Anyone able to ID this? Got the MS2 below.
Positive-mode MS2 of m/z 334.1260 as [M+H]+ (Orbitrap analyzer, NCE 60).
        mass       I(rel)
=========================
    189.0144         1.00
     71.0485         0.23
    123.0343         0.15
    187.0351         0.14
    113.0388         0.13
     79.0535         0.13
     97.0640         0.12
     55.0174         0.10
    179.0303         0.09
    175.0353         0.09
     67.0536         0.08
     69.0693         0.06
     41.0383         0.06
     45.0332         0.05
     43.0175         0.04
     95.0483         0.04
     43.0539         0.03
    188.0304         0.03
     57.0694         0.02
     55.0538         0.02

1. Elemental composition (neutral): C15H18F3NO4
2. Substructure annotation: amide, methoxy, benzene ring, trifluoromethyl
3. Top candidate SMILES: COCC(NC(=O)c1ccc(OC(F)(F)F)cc1)C1CCCO1
